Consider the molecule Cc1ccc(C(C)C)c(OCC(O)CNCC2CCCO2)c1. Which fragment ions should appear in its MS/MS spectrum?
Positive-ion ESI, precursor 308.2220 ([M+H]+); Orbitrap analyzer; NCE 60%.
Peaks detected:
peak_list <- data.frame(Mz = c(43.018, 57.070, 67.054, 70.065, 85.064, 96.080, 105.069, 114.091, 119.085, 121.064, 147.080, 158.117),
  i = c(33, 24, 42, 100, 62, 22, 23, 26, 31, 22, 33, 16),
  assignment = c("C2H3O+", "C4H9+", "C5H7+", "C4H8N+", "C5H9O+", "C6H10N+", "C8H9+", "C6H12NO+", "C9H11+", "C8H9O+", "C10H11O+", "C8H16NO2+"))
